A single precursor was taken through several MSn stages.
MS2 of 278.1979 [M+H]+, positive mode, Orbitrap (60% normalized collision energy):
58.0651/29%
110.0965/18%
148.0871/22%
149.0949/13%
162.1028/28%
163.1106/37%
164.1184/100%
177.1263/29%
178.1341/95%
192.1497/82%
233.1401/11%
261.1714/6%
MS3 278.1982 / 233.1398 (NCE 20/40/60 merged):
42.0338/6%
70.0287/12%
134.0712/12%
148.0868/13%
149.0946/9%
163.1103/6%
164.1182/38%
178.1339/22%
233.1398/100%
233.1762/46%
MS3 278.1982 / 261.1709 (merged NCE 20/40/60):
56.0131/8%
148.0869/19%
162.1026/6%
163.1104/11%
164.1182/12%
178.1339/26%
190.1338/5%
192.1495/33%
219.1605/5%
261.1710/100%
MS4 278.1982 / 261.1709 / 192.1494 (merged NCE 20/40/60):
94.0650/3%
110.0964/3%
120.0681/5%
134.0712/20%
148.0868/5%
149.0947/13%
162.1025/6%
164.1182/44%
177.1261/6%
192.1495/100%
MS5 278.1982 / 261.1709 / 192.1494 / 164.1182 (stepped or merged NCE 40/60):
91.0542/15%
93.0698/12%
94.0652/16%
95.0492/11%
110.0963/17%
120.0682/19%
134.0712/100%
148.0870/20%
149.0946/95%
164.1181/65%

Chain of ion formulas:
C14H24N5O+, minus C2H7N gives C12H17N4O+
C14H24N5O+, minus H3N gives C14H21N4O+, minus C3H3NO gives C11H18N3+, minus C2H4 gives C9H14N3+
{"formula": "C14H23N5O", "smiles": "c1cnc(N2CCCN(C(N)=O)CC2)nc1C(C)(C)C"}
